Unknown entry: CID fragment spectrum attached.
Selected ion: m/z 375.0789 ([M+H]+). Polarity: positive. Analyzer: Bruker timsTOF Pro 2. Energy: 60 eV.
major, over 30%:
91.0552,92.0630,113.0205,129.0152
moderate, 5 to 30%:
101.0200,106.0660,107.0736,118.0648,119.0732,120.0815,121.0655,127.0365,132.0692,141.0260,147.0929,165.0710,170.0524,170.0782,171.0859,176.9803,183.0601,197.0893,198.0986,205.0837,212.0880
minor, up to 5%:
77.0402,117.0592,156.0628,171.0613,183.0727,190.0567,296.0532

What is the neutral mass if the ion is [M+H]+? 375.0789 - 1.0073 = 374.0716 Da.
Elemental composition C16H14F4N2O2S (+1.1 ppm, RDBE 9), picked from 174 formulas within 10 ppm.
Main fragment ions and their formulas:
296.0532 C14H12F2NO2S+, loss of C2H3F2N
183.0727 C9H9F2N2+, loss of C7H6F2O2S
119.0732 C8H9N+, loss of C8H6F4NO2S
118.0648 C8H8N+, loss of C8H7F4NO2S
Fragment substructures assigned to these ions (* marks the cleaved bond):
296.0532 *Cc1ccc(NS(=O)(=O)c2c(F)cccc2F)cc1C*
119.0732 *c1ccc2c(c1)CN(*)C2
118.0648 *c1ccc2c(c1)CN(*)C2
Note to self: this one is O=S(=O)(Nc1ccc2c(c1)CN(CC(F)F)C2)c1c(F)cccc1F, C16H14F4N2O2S.
